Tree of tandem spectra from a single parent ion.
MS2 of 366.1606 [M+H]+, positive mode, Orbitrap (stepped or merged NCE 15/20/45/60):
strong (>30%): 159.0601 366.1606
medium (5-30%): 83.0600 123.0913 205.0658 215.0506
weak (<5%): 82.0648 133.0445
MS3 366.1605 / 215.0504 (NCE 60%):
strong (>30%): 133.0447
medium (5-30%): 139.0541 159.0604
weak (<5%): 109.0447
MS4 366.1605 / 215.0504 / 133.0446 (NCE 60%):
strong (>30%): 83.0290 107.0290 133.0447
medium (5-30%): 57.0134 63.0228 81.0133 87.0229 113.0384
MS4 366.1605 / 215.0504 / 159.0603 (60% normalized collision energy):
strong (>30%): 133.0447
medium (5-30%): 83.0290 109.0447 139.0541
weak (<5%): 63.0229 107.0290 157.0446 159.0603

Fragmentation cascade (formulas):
C21H21FN3O2+, minus C8H13N3 gives C13H8FO2+, minus C2O2 gives C11H8F+
Formula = C21H20FN3O2
Smiles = C(=O)(c1cccc(Oc2ccc(F)cc2)c1)N1CC(Cn2ccnc2C)C1
